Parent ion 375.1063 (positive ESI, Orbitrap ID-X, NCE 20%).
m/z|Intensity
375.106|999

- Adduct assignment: [M+H]+
- Formula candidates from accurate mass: C18H13F3N4O2 (-0.1 ppm), C13H27O6PS2 (+1.0 ppm), C12H15FN6O7 (+1.1 ppm), C13H16F6N4S (-2.6 ppm), C17H18ClF3N2O2 (-5.0 ppm); 72 CHNOPSFCl formulas within 5 ppm
- Suggest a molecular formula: C18H13F3N4O2
